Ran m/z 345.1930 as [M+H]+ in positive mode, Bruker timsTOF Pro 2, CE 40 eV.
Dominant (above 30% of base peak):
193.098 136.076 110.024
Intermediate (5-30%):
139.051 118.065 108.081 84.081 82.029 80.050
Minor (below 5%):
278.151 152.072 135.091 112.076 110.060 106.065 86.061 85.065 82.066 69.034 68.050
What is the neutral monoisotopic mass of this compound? 344.1848
Q: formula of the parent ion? C18H25N4O3+
Peak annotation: 193.098 C10H13N2O2+, 139.051 C6H7N2O2+, 136.076 C8H10NO+, 118.065 C8H8N+, 110.024 C5H4NO2+, 108.081 C7H10N+, 84.081 C5H10N+, 82.029 C4H4NO+
Peak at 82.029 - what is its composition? C4H4NO+
List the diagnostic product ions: 84.081 = tetrahydropyridinium (piperidine type)
Give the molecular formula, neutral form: C18H24N4O3
Rings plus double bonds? 9
What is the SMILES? C1CCN(C(=O)c2cc(C)no2)CC1NC(=O)CCCn1cccc1
Name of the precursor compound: N-[(3R)-1-(3-methyl-1,2-oxazole-5-carbonyl)piperidin-3-yl]-4-(1H-pyrrol-1-yl)butanamide
